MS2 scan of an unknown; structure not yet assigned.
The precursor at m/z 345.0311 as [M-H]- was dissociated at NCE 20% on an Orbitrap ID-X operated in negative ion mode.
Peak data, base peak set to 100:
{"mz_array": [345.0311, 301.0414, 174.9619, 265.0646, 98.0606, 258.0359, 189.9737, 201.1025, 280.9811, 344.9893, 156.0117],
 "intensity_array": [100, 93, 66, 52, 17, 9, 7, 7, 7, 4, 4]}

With [M-H]- as the ion type, we get M = 345.0311 + 1.0073 = 346.0384.
Of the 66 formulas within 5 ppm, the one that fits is C13H15ClN2O5S (-1.9 ppm, RDBE 7).
Observed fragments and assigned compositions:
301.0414 C12H14ClN2O3S-, loss of carbon dioxide (CO2)
265.0646 C12H13N2O3S-, loss of CHClO2
258.0359 C11H13ClNO2S-, loss of C2HNO3
174.9619 C6H4ClO2S-, loss of C7H10N2O3
98.0606 C5H8NO-, loss of C8H6ClNO4S
What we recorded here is 4-[(3-carbamoylpiperidin-1-yl)sulfonyl]-3-chlorobenzoic acid, with formula C13H15ClN2O5S and SMILES c1(S(=O)(=O)N2CCCC(C(N)=O)C2)ccc(C(=O)O)cc1Cl.
